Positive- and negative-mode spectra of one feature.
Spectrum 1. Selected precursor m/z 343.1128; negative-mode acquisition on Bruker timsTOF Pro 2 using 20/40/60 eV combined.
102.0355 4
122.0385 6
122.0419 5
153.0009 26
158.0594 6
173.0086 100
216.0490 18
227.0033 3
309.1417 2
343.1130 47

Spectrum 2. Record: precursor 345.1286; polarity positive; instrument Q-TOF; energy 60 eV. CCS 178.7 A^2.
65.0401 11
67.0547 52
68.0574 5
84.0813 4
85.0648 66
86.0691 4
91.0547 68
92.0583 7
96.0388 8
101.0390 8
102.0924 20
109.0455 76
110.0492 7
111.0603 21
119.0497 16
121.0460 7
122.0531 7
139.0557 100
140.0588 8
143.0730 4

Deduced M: 344.1201 from 343.1128 as [M-H]-, 344.1213 from 345.1286 as [M+H]+.
- Molecular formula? C15H21FN2O4S
- Label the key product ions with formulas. from the [M-H]- precursor, 173.0086 C7H6FO2S-, 153.0009 C7H5O2S-
- Compound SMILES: CC(NC(=O)NC1CCOCC1)c1ccc(S(C)(=O)=O)c(F)c1
- So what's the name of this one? 1-[1-(3-fluoro-4-methanesulfonylphenyl)ethyl]-3-(oxan-4-yl)urea
